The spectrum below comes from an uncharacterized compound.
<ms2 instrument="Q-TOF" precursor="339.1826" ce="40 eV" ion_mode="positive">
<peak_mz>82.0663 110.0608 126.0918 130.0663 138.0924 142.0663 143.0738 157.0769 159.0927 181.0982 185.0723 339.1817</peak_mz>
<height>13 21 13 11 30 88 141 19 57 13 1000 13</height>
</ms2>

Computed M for [M+H]+: 339.1826 - 1.0073 = 338.1753
Q: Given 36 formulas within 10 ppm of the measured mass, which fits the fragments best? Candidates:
C19H22N4O2 +3.1 ppm, 100%
C9H20F2N10O2 +4.3 ppm, 99%
C12H19FN10O +7.7 ppm, 99%
Coverage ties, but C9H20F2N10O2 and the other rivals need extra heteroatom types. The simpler C19H22N4O2 is right (+3.1 ppm; RDBE 11).
Candidate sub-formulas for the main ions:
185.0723 C11H9N2O+, loss of C8H14N2O
159.0927 C10H11N2+, loss of C9H12N2O2
143.0738 C10H9N+, loss of C9H14N3O2
142.0663 C10H8N+, loss of C9H15N3O2
138.0924 C8H12NO+, loss of C11H11N3O
Fragment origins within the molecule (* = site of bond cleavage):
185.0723 *C(=O)NCc1ccc2ncccc2c1
159.0927 *NCc1ccc2ncccc2c1
143.0738 *Cc1ccc2ncccc2c1
142.0663 *Cc1ccc2ncccc2c1
What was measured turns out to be CCc1noc(CC)c1CNC(=O)NCc1ccc2ncccc2c1, i.e. C19H22N4O2.
